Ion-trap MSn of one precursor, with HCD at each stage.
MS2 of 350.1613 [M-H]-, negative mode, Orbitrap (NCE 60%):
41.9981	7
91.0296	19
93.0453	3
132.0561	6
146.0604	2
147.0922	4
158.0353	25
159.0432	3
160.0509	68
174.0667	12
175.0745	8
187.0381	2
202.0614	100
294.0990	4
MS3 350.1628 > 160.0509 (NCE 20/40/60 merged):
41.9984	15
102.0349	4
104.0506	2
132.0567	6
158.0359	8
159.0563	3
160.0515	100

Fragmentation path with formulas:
C19H20N5O2- -(C11H14N2O)-> C8H6N3O-
Q: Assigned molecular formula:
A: C19H21N5O2
Q: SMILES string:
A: Cc1ccc(-c2[nH]nc(NC(=O)c3ccc(NCC4CC4)nc3)c2C)o1
